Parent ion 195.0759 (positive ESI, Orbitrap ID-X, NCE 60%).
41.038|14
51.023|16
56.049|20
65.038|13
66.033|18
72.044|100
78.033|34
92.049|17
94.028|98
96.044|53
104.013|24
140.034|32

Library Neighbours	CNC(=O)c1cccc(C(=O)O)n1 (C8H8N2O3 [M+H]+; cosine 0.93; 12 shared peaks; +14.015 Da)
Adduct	[M+H]+
Neutral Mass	194.0691
Formula	C9H10N2O3
Precursor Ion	C9H11N2O3+
Groups	carboxylic acid; amide; pyridine
Smiles	CN(C)C(=O)c1cccc(C(=O)O)n1
